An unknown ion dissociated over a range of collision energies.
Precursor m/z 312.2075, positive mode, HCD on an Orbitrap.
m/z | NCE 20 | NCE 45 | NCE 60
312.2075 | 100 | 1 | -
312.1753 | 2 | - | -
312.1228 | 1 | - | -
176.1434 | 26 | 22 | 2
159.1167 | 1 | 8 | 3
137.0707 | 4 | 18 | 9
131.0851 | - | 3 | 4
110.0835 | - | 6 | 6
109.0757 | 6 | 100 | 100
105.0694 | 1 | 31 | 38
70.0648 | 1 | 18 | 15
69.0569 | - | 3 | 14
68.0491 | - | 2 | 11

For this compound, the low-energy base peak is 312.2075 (C19H26N3O+) and the high-energy base peak is 109.0757 (C6H9N2+).
- Adduct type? [M+H]+
- Top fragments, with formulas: 176.1434 C12H18N+; 137.0707 C7H9N2O+; 109.0757 C6H9N2+; 105.0694 C8H9+; 70.0648 C4H8N+; 69.0569 C4H7N+; 68.0491 C4H6N+
- What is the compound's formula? C19H25N3O
- What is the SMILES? C(C(=O)N1CCCC1Cc1ccccc1C)c1c(C)n[nH]c1C
